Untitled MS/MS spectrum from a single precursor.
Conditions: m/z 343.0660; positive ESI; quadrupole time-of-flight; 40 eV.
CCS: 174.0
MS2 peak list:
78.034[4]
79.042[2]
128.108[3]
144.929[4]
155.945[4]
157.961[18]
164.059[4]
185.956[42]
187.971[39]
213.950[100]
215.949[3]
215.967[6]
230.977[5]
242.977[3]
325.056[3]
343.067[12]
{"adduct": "[M+H]+", "formula": "C14H19BrN2O3", "groups": "amide, alcohol, pyridine, piperidine, aryl bromide", "name": "5-bromo-4-[4-(hydroxymethyl)-4-methylpiperidine-1-carbonyl]-1-methyl-1,2-dihydropyridin-2-one", "smiles": "Cn1cc(Br)c(C(=O)N2CCC(C)(CO)CC2)cc1=O"}
